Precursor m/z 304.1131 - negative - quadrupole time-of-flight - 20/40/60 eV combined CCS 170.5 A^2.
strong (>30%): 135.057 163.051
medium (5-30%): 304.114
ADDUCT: [M-H]-
FORMULA: C15H19N3O2S
FRAGMENTS: 163.051 C8H7N2O2-, 135.057 C7H7N2O-
SMILES: CCN(Cc1cccs1)C(=O)Cc1c(C)nc(C)[nH]c1=O
NAME: 2-(2,4-dimethyl-6-oxo-1,6-dihydropyrimidin-5-yl)-N-ethyl-N-[(thiophen-2-yl)methyl]acetamide
